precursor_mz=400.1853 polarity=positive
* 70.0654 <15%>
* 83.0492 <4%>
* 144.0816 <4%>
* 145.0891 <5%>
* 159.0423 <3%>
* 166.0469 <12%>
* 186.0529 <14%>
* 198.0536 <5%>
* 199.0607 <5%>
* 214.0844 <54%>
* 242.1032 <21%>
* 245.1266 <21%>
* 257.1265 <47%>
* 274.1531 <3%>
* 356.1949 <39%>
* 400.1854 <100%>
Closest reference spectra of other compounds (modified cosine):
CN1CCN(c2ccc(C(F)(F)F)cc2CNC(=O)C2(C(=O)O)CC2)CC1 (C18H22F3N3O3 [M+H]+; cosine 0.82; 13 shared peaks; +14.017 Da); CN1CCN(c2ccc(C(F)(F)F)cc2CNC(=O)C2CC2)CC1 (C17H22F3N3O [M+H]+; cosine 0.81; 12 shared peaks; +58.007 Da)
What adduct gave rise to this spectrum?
[M+H]+
Which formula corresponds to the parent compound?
C19H24F3N3O3
Annotated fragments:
356.1949 C18H25F3N3O+, 257.1265 C13H16F3N2+, 214.0844 C11H11F3N+
Contained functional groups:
carboxylic acid; amide; tertiary amine; aniline nitrogen; benzene ring; piperazine; trifluoromethyl
Assigned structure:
CN1CCN(c2ccc(C(F)(F)F)cc2CNC(=O)C2(C(=O)O)CCC2)CC1
Instrument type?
Bruker timsTOF Pro 2
Energy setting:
20/40/60 eV combined
Collision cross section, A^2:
187.6
